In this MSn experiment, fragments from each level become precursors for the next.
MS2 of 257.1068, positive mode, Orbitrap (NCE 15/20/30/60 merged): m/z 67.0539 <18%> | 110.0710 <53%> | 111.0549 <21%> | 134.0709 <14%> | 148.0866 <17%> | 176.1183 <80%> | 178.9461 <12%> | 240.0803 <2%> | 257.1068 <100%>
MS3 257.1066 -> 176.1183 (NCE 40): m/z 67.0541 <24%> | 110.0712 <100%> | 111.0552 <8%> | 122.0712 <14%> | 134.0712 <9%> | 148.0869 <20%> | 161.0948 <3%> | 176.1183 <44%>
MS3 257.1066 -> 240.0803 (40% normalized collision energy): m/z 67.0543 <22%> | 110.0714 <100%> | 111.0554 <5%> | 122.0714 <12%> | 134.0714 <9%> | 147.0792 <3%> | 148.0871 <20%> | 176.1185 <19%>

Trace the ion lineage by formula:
C10H17N4O2S+ -(H3NO2S)-> C10H14N3+
C10H17N4O2S+ -(H3N)-> C10H14N3O2S+
Precursor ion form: [M+H]+. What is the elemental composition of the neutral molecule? C10H16N4O2S. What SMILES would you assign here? Cc1cnc(NCC2(S(N)(=O)=O)CCC2)nc1.
